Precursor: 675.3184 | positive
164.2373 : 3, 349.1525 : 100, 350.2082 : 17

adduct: [2M+Na]+
formula: C19H22N2O3
precursor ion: C38H44N4NaO6+
rdbe: 10
instrument: Bruker timsTOF Pro 2
collision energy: 60 eV
ccs: 269.7
